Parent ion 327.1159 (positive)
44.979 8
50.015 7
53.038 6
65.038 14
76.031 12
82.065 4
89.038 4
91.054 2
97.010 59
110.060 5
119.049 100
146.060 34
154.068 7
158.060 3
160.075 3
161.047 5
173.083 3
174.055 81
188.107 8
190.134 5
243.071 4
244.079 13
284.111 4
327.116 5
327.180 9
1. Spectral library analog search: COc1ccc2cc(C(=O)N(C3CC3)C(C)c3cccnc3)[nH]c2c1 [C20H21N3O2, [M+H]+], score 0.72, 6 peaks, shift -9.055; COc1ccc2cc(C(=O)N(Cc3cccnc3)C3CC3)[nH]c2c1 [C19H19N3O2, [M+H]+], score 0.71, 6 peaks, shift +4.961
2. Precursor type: [M+H]+
3. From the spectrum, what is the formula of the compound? C18H18N2O2S
4. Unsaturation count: 11
5. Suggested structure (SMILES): COc1ccc2cc(C(=O)N(Cc3ccsc3)C3CC3)[nH]c2c1
6. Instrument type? Orbitrap ID-X, MSn scans merged into one pseudo-MS2
7. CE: stepped or merged NCE 15/20/40/60
